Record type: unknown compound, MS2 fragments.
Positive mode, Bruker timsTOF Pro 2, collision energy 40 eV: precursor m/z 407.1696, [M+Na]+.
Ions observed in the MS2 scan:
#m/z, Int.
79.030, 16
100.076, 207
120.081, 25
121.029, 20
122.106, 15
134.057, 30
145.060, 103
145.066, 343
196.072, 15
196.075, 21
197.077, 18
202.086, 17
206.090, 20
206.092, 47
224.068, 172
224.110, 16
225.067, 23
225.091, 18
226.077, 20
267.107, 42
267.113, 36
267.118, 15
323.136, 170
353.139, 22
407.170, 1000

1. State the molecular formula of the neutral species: C20H24N4O4
2. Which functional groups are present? amide; benzene ring; morpholine
3. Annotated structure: Cc1noc(C2C(C)OCCN2C(=O)CNC(=O)c2ccc3c(c2)CCC3)n1
